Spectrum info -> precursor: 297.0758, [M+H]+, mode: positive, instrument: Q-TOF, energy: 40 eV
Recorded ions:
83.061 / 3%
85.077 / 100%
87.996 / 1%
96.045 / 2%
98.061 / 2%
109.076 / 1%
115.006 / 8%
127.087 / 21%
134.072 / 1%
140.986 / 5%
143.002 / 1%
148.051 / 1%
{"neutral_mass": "296.0676", "precursor_ion": "C12H14ClN4O3+", "fragments": "140.986 C5H2ClN2O+; 127.087 C6H11N2O+; 85.077 C4H9N2+", "formula": "C12H13ClN4O3", "rdbe": "8", "groups": "amide; primary amine; pyrrolidine; furan; aryl chloride", "smiles": "CC(=O)N1CCC(N)(c2nc(-c3ccc(Cl)o3)no2)C1"}
